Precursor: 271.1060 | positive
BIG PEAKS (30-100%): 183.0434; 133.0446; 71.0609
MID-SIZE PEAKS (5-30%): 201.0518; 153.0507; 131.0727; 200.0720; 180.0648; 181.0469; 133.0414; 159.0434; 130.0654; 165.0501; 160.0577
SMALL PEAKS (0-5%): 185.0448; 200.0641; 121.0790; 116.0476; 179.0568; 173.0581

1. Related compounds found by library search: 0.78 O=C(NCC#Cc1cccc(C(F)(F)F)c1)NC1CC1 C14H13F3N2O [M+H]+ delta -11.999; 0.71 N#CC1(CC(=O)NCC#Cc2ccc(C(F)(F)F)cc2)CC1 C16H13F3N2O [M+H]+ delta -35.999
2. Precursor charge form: [M+H]+
3. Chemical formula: C13H13F3N2O
4. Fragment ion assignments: 183.0434 C10H6F3+; 153.0507 C9H7F2+; 133.0446 C9H6F+; 131.0727 C9H9N+; 71.0609 C3H7N2+
5. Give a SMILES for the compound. CCNC(=O)NCC#Cc1cccc(C(F)(F)F)c1
6. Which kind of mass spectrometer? Bruker timsTOF Pro 2
7. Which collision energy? 40 eV
8. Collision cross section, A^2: 161.5
